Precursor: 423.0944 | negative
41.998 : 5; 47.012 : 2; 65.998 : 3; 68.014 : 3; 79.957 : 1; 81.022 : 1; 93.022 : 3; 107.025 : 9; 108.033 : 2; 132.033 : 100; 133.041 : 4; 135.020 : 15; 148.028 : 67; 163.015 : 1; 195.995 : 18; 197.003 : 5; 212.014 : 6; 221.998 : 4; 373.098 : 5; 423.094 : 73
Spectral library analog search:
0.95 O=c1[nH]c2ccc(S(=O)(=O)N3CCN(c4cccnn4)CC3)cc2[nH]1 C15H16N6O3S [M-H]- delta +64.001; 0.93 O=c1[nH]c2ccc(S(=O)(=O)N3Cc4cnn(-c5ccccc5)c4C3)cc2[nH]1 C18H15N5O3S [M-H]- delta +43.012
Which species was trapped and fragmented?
[M-H]-
Formulas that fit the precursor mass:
C18H18F2N4O4S (0.0 ppm), C17H26Cl2F4OS (-0.2 ppm), C19H24Cl2F2O4 (-0.7 ppm), C15H25ClF4N2OS2 (-3.8 ppm); 131 CHNOPSFCl formulas within 5 ppm
Composition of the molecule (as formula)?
C18H18F2N4O4S
Characteristic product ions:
41.998 = cyanate
Structural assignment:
O=c1[nH]c2ccc(S(=O)(=O)N3CCN(c4ccccc4OC(F)F)CC3)cc2[nH]1
Instrument:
Orbitrap ID-X
CE:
merged NCE 20/45/60
